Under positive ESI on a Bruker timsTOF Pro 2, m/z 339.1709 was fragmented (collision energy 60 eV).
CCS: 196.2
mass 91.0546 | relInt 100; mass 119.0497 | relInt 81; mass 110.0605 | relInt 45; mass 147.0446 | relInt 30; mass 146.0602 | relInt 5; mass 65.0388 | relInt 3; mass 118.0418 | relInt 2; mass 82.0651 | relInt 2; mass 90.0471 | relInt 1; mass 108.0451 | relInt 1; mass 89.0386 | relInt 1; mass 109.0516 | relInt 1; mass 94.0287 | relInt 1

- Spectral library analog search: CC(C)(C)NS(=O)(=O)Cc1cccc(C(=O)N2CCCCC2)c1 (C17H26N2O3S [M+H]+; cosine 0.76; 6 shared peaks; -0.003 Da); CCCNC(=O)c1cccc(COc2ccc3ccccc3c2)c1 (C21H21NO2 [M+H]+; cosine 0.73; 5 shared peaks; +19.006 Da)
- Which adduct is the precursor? [M+H]+
- From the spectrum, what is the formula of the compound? C20H22N2O3
- Assign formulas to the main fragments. 119.0497 C8H7O+; 110.0605 C6H8NO+; 91.0546 C7H7+
- Structure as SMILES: Cc1cnccc1OC1CCN(C(=O)c2ccc3c(c2)COC3)CC1
